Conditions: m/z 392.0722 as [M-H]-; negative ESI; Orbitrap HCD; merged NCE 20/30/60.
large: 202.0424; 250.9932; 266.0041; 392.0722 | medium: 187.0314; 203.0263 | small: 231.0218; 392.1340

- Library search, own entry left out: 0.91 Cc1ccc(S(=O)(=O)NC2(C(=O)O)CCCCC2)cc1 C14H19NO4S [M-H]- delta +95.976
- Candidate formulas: C19H20ClNO4S (-1.7 ppm), C17H14ClF2N5O2 (-2.4 ppm), C12H20ClN7O2S2 (-3.5 ppm); 91 CHNOPSFCl formulas within 5 ppm
- Composition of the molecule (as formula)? C19H20ClNO4S
- Contained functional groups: carboxylic acid, sulfonamide, benzene ring, aryl chloride
- Annotation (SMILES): c1cc(-c2ccc(Cl)cc2)ccc1S(=O)(=O)NC1(C(=O)O)CCCCC1
